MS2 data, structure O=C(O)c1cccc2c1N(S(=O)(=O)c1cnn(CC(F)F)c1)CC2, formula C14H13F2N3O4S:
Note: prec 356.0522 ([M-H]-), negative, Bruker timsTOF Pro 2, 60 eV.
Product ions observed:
89.0142 <13> <C5HN2->
90.0222 <22> <C5H2N2->
91.0301 <42> <C5H3N2->
103.0236 <89>
111.0359 <17> <C5H4FN2->
116.0498 <18> <C8H6N->
131.0420 <100> <C5H5F2N2->
154.0661 <15>
CCS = 168.8
